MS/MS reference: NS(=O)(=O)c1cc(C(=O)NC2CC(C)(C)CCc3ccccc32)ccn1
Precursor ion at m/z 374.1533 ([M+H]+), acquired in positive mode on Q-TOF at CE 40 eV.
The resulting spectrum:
BIG PEAKS: 138.0666 121.0401 [C6H5N2O+]
MID-SIZE PEAKS: 202.0287 117.0701 [C9H9+] 131.0863 [C10H11+] 267.1499 [C17H19N2O+] 194.0962 180.0807 [C13H10N+]
Collision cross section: 196.3
